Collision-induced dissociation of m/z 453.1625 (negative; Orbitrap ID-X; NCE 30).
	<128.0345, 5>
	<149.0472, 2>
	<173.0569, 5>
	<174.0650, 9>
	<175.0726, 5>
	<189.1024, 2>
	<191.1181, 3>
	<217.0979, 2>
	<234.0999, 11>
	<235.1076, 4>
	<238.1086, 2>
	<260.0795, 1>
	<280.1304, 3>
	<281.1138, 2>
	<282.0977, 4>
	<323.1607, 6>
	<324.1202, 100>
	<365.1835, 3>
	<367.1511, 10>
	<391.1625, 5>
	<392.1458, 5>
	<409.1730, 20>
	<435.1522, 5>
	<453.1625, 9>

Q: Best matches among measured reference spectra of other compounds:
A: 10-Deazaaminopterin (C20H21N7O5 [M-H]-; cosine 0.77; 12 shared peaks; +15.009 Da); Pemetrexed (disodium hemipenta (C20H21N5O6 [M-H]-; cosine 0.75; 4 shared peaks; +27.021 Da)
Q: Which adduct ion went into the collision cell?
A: [M-H]-
Q: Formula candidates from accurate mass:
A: C20H25ClF2N6O2 (+0.5 ppm), C17H26ClF3N6O3 (-2.0 ppm), C20H22N8O5 (-3.4 ppm); 129 CHNOPSFCl formulas within 5 ppm
Q: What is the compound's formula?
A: C20H22N8O5
Q: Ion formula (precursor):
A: C20H21N8O5-
Q: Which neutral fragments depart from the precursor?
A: H2O (water) to 435.1522, CO2 (carbon dioxide) to 409.1730
Q: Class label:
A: Carboxylic acids and derivatives / Amino acids, peptides, and analogues
Q: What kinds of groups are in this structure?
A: carboxylic acid, amide, aniline nitrogen, benzene ring, pyrimidine
Q: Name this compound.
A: methotrexate
Q: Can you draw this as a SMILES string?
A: O=C(O)CCC(NC(=O)c1ccc(N(C)Cc2cnc3nc(N)nc(N)c3n2)cc1)C(=O)O
